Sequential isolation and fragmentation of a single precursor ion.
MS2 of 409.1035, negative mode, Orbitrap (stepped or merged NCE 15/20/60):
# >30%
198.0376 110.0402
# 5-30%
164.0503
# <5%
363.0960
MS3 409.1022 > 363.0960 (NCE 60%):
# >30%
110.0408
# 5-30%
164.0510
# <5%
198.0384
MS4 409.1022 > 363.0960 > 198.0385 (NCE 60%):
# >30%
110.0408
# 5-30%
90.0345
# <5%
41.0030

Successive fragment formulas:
C19H19F2N2O4S- -(CH2O2)-> C18H17F2N2O2S- -(C6H9F2NO2)-> C12H8NS-
ADDUCT: [M+HCOO]-
FORMULA: C18H18F2N2O2S
SMILES: O=C(CCSCCC(=O)Nc1cccc(F)c1)Nc1cccc(F)c1
